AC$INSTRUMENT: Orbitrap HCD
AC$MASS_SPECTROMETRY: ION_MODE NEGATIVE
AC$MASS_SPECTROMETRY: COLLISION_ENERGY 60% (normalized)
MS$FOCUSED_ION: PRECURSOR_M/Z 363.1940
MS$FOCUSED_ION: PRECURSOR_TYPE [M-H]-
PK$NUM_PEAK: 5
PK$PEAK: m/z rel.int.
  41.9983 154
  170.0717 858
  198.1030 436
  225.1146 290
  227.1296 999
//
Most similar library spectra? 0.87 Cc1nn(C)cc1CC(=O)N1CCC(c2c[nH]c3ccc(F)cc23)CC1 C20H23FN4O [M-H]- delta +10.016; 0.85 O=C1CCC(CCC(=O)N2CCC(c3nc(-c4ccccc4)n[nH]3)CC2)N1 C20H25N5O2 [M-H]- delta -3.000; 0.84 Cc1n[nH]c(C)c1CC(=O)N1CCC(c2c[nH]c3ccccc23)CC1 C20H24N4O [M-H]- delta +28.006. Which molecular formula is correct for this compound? C20H24N6O. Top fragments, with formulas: 227.1296 C13H15N4-, 225.1146 C13H13N4-, 198.1030 C12H12N3-, 170.0717 C10H8N3-, 41.9983 CNO-. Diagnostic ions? 41.9983 = cyanate. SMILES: CC(C)(C(=O)N1CCC(c2nc(-c3ccccc3)n[nH]2)CC1)c1cnc[nH]1.
